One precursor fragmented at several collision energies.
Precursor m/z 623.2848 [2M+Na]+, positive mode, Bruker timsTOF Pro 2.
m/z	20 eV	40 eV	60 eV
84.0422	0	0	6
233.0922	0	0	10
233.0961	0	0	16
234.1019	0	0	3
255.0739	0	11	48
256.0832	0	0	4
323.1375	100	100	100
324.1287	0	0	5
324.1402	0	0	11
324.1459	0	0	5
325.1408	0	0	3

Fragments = 323.1375 C17H20N2NaO3+; 255.0739 C12H12N2NaO3+
Formula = C17H20N2O3
Smiles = COc1ccc(N(C(=O)c2cc(C)no2)C(C)C2CC2)cc1
